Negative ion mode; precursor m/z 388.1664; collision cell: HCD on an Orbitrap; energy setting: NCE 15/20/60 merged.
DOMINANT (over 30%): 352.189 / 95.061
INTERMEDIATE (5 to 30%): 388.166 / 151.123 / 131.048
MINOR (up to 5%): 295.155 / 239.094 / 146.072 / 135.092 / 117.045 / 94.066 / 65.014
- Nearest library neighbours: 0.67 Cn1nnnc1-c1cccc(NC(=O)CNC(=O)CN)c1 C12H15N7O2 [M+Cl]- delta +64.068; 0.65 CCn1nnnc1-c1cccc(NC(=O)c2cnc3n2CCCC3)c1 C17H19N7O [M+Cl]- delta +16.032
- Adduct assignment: [M+Cl]-
- Formula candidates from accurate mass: C18H23N7O (+1.7 ppm), C17H36ClNS2 (-2.2 ppm), C17H28ClN5O (-3.5 ppm), C10H27N9O3S (+3.5 ppm); 19 CHNOPSFCl formulas within 5 ppm
- What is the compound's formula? C18H23N7O
- Main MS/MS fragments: 352.189 C18H22N7O-, 151.123 C9H15N2-, 135.092 C8H11N2-, 95.061 C5H7N2-
- Substructure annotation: amide; benzene ring; pyrazole
- SMILES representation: C(C)(C)(C)n1ncc(C(=O)Nc2cccc(-c3nnnn3C)c2)c1CC
